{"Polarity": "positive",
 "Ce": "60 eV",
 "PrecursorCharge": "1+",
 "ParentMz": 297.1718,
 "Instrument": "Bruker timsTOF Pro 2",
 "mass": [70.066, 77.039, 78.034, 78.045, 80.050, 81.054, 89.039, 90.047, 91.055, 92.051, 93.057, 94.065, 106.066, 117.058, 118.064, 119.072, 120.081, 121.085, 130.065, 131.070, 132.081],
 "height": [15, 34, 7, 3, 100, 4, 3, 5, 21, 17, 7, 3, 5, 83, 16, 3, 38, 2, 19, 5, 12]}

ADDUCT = [M+H]+
NEUTRAL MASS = 296.1637
PRECURSOR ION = C17H21N4O+
FRAGMENTS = 120.081 C8H10N+; 117.058 C8H7N+; 80.050 C5H6N+
DIAGNOSTIC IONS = 70.066 = pyrrolinium (proline/pyrrolidine immonium)
FORMULA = C17H20N4O
RDBE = 10
GROUPS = amide, pyridine, pyrrolidine, alkyne
SMILES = C#CCCC1(CCC(=O)N2CCCC2c2ccccn2)N=N1
